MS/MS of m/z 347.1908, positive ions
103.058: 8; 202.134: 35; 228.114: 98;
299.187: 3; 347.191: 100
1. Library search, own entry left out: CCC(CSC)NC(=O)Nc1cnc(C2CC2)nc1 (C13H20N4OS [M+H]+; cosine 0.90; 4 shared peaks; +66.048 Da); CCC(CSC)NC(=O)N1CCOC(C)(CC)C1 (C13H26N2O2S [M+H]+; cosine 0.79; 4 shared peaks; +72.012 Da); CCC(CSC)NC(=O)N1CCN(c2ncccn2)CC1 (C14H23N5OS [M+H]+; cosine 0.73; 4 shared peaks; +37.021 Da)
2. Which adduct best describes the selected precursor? [M+H]+
3. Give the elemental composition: C18H26N4OS
4. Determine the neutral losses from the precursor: CH4S (methanethiol) to 299.187
5. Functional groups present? urea, thioether, benzene ring, piperidine, imidazole
6. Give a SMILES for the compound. CCC(CSC)NC(=O)N1CCC(c2nc3ccccc3[nH]2)CC1
7. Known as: 4-(1H-1,3-benzodiazol-2-yl)-N-[1-(methylsulfanyl)butan-2-yl]piperidine-1-carboxamide
8. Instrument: Bruker timsTOF Pro 2
9. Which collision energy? 20 eV
10. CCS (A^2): 181.5
